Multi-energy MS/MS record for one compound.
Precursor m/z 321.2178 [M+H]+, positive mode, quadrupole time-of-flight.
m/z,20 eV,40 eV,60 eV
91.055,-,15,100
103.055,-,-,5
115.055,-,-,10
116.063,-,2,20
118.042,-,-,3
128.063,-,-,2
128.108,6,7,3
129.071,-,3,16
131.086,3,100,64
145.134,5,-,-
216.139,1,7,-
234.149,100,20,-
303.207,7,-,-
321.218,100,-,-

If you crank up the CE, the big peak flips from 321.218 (C18H29N2O3+) to 91.055 (C7H7+).
FORMULA	C18H28N2O3
SMILES	C(C)(CNC(=O)C(CCCO)c1ccccc1)N1CCOCC1
